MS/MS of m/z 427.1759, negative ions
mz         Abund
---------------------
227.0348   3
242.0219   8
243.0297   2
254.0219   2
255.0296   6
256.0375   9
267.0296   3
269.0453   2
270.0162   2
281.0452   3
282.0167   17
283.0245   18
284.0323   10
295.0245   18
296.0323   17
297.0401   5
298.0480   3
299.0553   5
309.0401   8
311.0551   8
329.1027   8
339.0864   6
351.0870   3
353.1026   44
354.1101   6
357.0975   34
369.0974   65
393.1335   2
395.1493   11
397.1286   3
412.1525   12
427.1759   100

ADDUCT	[M-H]-
CANDIDATE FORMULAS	C14H26F2N6O7 (+0.2 ppm), C16H32N2O9S (+0.8 ppm), C24H28O7 (-0.8 ppm), C15H30FN4O7P (-1.0 ppm), C25H24N4O3 (-3.9 ppm); 76 CHNOPSFCl formulas within 5 ppm
FORMULA	C24H28O7
FRAGMENTS	357.0975 C19H17O7-, 353.1026 C20H17O6-, 283.0245 C15H7O6-
CLASS	Organoheterocyclic compounds > Benzopyrans
NP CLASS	Shikimates and Phenylpropanoids; Xanthones
NAME	Cratoxylone
SMILES	COc1c(O)cc2oc3cc(O)c(CCC(C)(C)O)c(O)c3c(=O)c2c1CC=C(C)C
REPORTED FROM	Garcinia dulcis, Garcinia cowa
INSTRUMENT	Orbitrap ID-X, MSn scans merged into one pseudo-MS2
COLLISION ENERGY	merged NCE 20/40/45/60
